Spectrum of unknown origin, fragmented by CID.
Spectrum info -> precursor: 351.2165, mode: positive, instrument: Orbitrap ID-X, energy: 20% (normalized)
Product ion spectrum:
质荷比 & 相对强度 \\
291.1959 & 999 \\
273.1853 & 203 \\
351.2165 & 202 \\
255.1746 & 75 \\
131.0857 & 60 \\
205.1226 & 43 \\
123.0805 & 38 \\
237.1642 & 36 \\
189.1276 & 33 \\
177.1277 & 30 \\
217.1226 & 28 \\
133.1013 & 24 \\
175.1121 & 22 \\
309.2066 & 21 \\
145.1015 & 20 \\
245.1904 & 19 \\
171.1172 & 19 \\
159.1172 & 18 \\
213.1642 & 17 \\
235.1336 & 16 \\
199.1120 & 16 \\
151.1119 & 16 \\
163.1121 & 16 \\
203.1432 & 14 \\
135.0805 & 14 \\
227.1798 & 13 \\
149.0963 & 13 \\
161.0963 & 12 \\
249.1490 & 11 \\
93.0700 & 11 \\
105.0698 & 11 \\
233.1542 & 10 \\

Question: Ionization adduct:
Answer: [M+H]+
Question: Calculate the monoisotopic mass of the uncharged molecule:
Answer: 350.2093
Question: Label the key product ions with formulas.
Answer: 291.1959 C18H27O3+; 273.1853 C18H25O2+; 255.1746 C18H23O+; 205.1226 C13H17O2+; 189.1276 C13H17O+; 131.0857 C10H11+; 123.0805 C8H11O+
Question: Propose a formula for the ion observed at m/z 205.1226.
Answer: C13H17O2+
Question: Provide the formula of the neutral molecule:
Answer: C20H30O5
Question: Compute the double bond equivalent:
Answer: 6
Question: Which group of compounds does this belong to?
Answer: Fatty Acyls / Fatty acids and conjugates
Question: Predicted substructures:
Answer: carboxylic acid; ester; ketone
Question: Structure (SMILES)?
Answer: CCC=CCC1=C(CCCCC(CCC(=O)O)OC(C)=O)CCC1=O
